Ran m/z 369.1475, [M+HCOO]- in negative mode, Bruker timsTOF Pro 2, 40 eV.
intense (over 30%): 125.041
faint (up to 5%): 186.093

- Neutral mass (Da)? 324.1485
- Proposed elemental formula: C16H21FN2O4
- formula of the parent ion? C17H22FN2O6-
- Fragmentation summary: 125.041 C7H6FO-
- Can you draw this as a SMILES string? C1CCN(C(=O)COc2cc(C)ccc2F)CC1(O)CC(N)=O
